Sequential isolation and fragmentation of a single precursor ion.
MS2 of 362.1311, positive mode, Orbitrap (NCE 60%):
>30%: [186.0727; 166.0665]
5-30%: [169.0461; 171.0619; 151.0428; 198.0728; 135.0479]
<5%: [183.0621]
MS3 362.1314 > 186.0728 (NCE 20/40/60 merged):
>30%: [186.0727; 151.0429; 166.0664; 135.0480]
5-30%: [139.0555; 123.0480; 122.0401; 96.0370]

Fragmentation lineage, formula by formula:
C18H18F2N3O3+ -(C9H8N2O2)-> C9H10F2NO+
ADDUCT	[M+H]+
FORMULA	C18H17F2N3O3
SMILES	c1ccccc1NC(=O)NC1C(=O)NCC1c1c(F)cc(OC)cc1F
